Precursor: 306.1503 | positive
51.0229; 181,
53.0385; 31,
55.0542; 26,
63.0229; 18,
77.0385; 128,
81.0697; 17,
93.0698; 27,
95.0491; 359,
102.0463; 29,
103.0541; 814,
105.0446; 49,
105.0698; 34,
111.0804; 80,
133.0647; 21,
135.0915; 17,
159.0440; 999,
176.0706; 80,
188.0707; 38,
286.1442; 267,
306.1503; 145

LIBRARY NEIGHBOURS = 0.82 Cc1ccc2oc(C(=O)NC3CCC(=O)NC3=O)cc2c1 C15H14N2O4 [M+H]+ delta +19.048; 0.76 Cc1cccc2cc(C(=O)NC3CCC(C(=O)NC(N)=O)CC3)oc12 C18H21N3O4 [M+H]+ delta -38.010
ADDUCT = [M+H]+
FORMULA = C17H20FNO3
FRAGMENTS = 159.0440 C10H7O2+; 103.0541 C8H7+; 95.0491 C6H7O+
GROUPS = amide, benzene ring, furan
SMILES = C(=O)(NCC1(CF)CCOCC1)c1cc2c(C)cccc2o1
INSTRUMENT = Orbitrap ID-X, MSn scans merged into one pseudo-MS2
COLLISION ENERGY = stepped or merged NCE 20/30/40/60
